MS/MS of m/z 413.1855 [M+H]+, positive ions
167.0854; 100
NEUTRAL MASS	412.1787
FORMULA	C26H24N2O3
PRECURSOR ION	C26H25N2O3+
FRAGMENTS	167.0854 C13H11+
SMILES	O=C1OC2(CCN(C(=O)NC(c3ccccc3)c3ccccc3)CC2)c2ccccc21
INSTRUMENT	Orbitrap ID-X
COLLISION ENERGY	30% (normalized)
